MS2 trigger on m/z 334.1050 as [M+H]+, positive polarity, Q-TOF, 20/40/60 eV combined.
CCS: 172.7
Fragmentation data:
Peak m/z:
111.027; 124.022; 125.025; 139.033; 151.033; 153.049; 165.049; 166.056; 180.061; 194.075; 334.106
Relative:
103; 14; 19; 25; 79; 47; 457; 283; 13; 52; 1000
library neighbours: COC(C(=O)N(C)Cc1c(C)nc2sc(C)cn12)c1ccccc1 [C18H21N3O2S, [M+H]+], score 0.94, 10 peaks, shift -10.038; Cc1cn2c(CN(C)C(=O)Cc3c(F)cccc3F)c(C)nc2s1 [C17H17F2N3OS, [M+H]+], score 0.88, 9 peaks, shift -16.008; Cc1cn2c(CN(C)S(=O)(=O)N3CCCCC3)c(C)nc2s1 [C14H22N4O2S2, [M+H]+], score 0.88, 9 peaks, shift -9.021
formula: C16H19N3OS2
fragments: 166.056 C8H10N2S+, 165.049 C8H9N2S+, 111.027 C6H7S+
smiles: Cc1cn2c(CN(C)C(=O)C(C)c3cccs3)c(C)nc2s1
